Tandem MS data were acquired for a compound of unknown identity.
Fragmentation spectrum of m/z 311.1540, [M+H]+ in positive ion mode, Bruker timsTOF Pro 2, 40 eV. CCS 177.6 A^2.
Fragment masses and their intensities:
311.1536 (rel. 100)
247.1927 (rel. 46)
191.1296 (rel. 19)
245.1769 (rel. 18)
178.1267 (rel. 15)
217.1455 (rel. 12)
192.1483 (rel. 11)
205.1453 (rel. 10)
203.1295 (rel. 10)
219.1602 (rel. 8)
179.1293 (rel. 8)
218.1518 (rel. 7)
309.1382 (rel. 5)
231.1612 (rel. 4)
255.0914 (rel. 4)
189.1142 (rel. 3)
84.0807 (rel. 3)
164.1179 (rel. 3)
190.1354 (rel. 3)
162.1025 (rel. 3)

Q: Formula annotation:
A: C14H22N4O2S
Q: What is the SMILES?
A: CC1CN(c2cc(N3CCCCC3)ncn2)CCS1(=O)=O
